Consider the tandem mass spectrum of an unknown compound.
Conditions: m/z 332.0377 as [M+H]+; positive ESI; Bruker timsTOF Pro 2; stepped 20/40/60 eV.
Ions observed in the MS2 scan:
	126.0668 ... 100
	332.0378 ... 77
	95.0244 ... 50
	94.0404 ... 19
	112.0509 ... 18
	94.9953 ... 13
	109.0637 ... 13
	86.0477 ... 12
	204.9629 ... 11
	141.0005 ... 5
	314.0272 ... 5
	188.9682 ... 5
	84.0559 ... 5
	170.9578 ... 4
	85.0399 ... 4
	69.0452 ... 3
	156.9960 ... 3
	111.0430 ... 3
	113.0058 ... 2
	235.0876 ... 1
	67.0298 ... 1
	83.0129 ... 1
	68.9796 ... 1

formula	C11H13N3O5S2
smiles	COc1nn(C)cc1NS(=O)(=O)c1cc(C)c(C(=O)O)s1
